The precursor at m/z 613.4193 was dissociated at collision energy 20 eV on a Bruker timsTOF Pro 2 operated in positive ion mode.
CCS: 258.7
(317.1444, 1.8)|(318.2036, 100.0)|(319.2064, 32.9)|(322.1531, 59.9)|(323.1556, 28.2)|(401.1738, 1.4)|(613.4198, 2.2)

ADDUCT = [2M+Na]+
FORMULA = C17H29NO3
FRAGMENTS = 318.2036 C17H29NNaO3+
